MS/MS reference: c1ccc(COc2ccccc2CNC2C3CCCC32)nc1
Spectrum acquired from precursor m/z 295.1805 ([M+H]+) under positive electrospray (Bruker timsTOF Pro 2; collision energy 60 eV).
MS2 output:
abundant: 92.0498 [C6H6N+]
less abundant: 65.0390 [C5H5+] 78.0342 [C5H4N+] 130.0655 [C9H8N+] 154.0653 [C11H8N+] 156.0786 167.0735 [C12H9N+] 168.0811 [C12H10N+] 170.0959 [C12H12N+] 180.0807 [C13H10N+] 183.0682 [C12H9NO+] 196.0763 [C13H10NO+]
Ion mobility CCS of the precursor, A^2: 168.2
